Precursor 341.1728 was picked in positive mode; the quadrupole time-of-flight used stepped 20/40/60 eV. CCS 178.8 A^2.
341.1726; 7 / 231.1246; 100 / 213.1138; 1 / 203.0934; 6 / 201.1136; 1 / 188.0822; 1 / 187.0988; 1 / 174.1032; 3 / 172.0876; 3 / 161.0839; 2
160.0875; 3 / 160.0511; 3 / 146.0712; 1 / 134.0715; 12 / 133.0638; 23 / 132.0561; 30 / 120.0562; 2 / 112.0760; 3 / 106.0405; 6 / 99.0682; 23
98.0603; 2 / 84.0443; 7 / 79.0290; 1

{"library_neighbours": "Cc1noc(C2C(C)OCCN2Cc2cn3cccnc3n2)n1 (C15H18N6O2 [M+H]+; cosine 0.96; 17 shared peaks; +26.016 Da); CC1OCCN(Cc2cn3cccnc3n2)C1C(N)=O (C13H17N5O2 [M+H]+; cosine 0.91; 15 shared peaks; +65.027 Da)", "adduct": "[M+H]+", "neutral_mass": "340.1648", "candidate_formulas": "C17H20N6O2 (+2.2 ppm), C17H28N2OS2 (+3.6 ppm), C13H28N2O6S (-3.8 ppm), C12H20F4N6O (+6.0 ppm); 49 CHNOPSFCl formulas within 10 ppm", "formula": "C17H20N6O2", "fragments": "231.1246 C12H15N4O+, 203.0934 C10H11N4O+, 160.0875 C9H10N3+, 160.0511 C8H6N3O+, 134.0715 C7H8N3+, 132.0561 C7H6N3+, 106.0405 C5H4N3+, 84.0443 C4H6NO+", "smiles": "CC1OCCN(Cc2cn3cccnc3n2)C1c1nc(C2CC2)no1"}
